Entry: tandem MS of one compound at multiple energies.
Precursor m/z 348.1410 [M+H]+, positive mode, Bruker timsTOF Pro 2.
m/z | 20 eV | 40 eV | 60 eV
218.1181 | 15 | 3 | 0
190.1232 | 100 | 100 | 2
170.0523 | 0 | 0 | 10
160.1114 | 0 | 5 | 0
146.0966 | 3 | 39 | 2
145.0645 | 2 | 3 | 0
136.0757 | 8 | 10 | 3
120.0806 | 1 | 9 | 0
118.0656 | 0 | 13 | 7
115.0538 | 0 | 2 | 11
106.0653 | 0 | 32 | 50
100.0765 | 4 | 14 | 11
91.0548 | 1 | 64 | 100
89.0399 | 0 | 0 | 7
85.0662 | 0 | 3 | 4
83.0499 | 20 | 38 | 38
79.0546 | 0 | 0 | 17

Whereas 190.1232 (C12H16NO+) is the most intense fragment under gentle conditions, 91.0548 (C7H7+) prevails under harsh ones.
1. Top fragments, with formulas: 190.1232 C12H16NO+; 170.0523 C12H7F+; 146.0966 C10H12N+; 136.0757 C8H10NO+; 118.0656 C8H8N+; 106.0653 C7H8N+; 100.0765 C5H10NO+; 91.0548 C7H7+
2. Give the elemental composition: C19H19F2NO3
3. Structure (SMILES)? O=C(NC1CCOCC1)C(Oc1ccc(F)c(F)c1)c1ccccc1
4. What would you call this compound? 2-(3,4-difluorophenoxy)-N-(oxan-4-yl)-2-phenylacetamide
